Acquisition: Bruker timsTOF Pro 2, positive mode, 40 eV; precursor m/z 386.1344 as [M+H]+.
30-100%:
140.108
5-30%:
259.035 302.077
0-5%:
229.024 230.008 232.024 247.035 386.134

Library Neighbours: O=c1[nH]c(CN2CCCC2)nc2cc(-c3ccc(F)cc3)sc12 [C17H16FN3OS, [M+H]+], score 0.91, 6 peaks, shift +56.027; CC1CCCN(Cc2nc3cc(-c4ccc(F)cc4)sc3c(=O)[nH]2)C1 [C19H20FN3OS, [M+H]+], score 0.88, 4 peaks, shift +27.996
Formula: C20H20FN3O2S
Fragments: 302.077 C15H13FN3OS+, 259.035 C13H8FN2OS+, 140.108 C8H14NO+
Groups: tertiary amine, benzene ring, morpholine, thiophene, pyrimidine, aryl fluoride
Smiles: O=c1[nH]c(CN2CCOC3CCCC32)nc2cc(-c3ccc(F)cc3)sc12
